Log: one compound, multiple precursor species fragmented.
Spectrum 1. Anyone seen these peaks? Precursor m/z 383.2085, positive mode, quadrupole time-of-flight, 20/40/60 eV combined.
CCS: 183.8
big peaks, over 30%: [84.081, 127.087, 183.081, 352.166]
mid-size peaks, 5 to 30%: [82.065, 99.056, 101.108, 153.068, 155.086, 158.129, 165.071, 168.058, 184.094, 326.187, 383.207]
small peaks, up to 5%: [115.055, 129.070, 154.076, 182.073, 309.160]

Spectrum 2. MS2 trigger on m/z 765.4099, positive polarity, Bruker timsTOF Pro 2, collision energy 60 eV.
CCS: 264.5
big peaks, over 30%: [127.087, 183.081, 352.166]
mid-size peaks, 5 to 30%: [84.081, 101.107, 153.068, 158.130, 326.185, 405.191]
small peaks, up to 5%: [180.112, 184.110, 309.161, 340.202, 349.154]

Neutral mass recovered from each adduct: 382.2012 from 383.2085 as [M+H]+, 382.2013 from 765.4099 as [2M+H]+.
- Neutral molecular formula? C21H26N4O3
- Product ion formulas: from the [M+H]+ precursor, 352.166 C20H22N3O3+; 326.187 C19H24N3O2+; 183.081 C13H11O+; 127.087 C6H11N2O+; 84.081 C5H10N+
- Candidate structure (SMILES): c1c(CNC(=O)N2CCC(NC(=O)NC)CC2)cccc1Oc1ccccc1
